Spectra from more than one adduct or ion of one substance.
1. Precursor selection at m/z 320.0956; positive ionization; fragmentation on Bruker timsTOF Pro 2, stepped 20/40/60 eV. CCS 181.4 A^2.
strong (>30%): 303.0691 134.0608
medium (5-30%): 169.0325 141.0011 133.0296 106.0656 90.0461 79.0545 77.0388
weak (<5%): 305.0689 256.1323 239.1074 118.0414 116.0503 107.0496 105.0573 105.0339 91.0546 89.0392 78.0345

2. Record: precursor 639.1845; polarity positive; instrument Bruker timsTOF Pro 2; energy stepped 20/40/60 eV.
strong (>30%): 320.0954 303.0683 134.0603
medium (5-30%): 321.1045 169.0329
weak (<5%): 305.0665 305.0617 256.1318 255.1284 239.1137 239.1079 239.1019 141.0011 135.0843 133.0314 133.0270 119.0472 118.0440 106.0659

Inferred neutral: 319.0883 from 320.0956 as [M+H]+, 319.0886 from 639.1845 as [2M+H]+
1. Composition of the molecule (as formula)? C16H17NO4S
2. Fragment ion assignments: from the [2M+H]+ precursor, 320.0954 C16H18NO4S+; 303.0683 C16H15O4S+; 169.0329 C8H9O2S+; 141.0011 C6H5O2S+; 134.0603 C8H8NO+
3. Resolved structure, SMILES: CCOc1ccc(S(=O)(=O)Cc2cccc(C(N)=O)c2)cc1
